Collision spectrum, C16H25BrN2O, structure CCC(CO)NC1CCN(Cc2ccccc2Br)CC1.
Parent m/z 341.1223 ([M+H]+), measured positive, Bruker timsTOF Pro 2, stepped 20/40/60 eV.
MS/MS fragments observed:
89.0385 8
90.0462 19
168.9653 100
252.0385 47
341.1230 33
